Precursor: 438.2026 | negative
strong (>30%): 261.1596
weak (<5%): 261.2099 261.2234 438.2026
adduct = [M-H]-
neutral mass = 439.2107
formula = C24H29N3O5
fragments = 261.1596 C15H21N2O2-
rdbe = 12
smiles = COc1cccc(CNC(=O)C2(C)CCCN(C(=O)Nc3ccc4c(c3)OCCO4)C2)c1
name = N1-(2,3-DIHYDRO-1,4-BENZODIOXIN-6-YL)-N3-[(3-METHOXYPHENYL)METHYL]-3-METHYLPIPERIDINE-1,3-DICARBOXAMIDE
instrument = Orbitrap ID-X
collision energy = 20% (normalized)
